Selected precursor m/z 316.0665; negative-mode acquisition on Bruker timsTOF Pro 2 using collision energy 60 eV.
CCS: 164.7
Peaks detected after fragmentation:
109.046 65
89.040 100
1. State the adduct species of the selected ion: [M-H]-
2. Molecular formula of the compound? C13H16FNO5S
3. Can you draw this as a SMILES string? CCC1(O)CN(S(=O)(=O)c2cc(C(=O)O)cc(F)c2C)C1
